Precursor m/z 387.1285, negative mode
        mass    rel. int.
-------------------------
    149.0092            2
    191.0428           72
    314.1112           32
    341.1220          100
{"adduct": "[M+HCOO]-", "neutral_mass": "342.1304", "candidate_formulas": "C15H17F3N4O2 (-0.2 ppm), C11H23ClN4O6 (-0.9 ppm), C8H17F3N10S (-2.2 ppm), C16H22O8 (-3.4 ppm), C12H19ClN8O2 (-4.8 ppm); 36 CHNOPSFCl formulas within 5 ppm", "formula": "C15H17F3N4O2", "fragments": "341.1220 C15H16F3N4O2-; 314.1112 C14H15F3N3O2-", "neutral_losses": "CH2O2 (formic acid from the adduct) to 341.1220", "smiles": "CC(C(=O)NC1(C#N)CCCCC1)n1nc(C(F)(F)F)ccc1=O", "instrument": "Orbitrap ID-X", "collision_energy": "NCE 20%"}
